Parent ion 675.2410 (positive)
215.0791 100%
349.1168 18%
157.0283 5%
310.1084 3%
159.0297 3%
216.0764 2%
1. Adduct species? [2M+Na]+
2. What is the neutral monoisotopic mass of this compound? 326.1267
3. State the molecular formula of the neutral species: C18H18N2O4
4. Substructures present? amide; phenol; carbamate; benzene ring
5. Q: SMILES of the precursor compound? Cc1ccc(C(=O)NCc2cccc(N3CCOC3=O)c2)c(O)c1
6. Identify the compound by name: 2-hydroxy-4-methyl-N-{[3-(2-oxo-1,3-oxazolidin-3-yl)phenyl]methyl}benzamide
7. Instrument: Bruker timsTOF Pro 2
8. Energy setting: 60 eV
9. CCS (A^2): 245.7
